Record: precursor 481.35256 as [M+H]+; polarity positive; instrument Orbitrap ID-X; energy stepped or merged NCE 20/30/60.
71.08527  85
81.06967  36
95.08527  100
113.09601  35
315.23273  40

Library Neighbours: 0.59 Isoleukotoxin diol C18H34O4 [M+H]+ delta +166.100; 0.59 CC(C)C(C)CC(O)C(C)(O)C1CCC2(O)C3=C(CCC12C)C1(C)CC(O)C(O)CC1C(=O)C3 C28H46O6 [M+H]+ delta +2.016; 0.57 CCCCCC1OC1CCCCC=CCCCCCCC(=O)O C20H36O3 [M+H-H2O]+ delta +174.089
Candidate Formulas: C28H48O6 (+0.4 ppm), C20H46FN8O2P (-2.6 ppm), C29H49FO2S (+3.2 ppm), C24H47F3N4S (-4.3 ppm), C26H45FN4O3 (-4.8 ppm); 26 CHNOPSFCl formulas within 5 ppm
Formula: C28H48O6
Fragments: 315.23273 C21H31O2+; 113.09601 C7H13O+; 95.08527 C7H11+; 81.06967 C6H9+; 71.08527 C5H11+
Class: Lipids and lipid-like molecules > Steroids and steroid derivatives > Steroid lactones
Np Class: Terpenoids; Steroids; Ergostane steroids
Groups: lactone, alcohol
Smiles: CC(C)C(C)C(O)C(O)C(C)C1CCC2C3COC(=O)C4CC(O)C(O)CC4(C)C3CCC12C
Reported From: Vicia faba, Catharanthus roseus, Arabidopsis thaliana, Fagopyrum esculentum, among others
